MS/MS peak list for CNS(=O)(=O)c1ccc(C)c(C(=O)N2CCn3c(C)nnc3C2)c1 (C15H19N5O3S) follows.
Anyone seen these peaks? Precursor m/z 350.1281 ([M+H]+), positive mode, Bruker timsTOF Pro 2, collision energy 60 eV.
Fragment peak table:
120.081 (100) C8H10N+;
137.083 (44) C6H9N4+;
89.039 (44) C7H5+;
91.055 (43) C7H7+;
107.049 (17);
212.039 (15) C9H10NO3S+;
119.050 (14) C8H7O+;
110.072 (11) C5H8N3+
